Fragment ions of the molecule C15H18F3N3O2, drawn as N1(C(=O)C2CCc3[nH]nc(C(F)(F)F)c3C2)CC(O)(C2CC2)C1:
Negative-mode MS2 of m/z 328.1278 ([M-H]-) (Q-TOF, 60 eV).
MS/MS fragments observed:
73.0094 3
83.0514 6 C5H7O-
93.0161 10
113.0210 13
117.0459 6 C7H5N2-
143.0607 3
147.0355 3 C8H4FN2-
149.0516 3 C8H6FN2-
161.0333 12 C6H4F3N2-
166.0349 40
168.0506 14 C8H6F2N2-
187.0487 100 C8H6F3N2-
